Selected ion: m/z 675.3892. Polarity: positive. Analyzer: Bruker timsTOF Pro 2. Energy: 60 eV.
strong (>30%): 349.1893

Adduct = [2M+Na]+
Formula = C20H26N2O2
